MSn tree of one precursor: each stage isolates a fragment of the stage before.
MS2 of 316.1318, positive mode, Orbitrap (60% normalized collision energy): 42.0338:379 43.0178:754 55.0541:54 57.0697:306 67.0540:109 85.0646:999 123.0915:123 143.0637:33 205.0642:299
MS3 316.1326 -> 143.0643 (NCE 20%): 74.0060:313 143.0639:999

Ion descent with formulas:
C13H22N3O4S+ -(C7H11NO4)-> C6H11N2S+
1. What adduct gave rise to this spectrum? [M+H]+
2. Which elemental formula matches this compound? C13H21N3O4S
3. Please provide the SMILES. CC(C)c1nc(S(=O)(=O)NC(=O)C2OCCC2C)cn1C
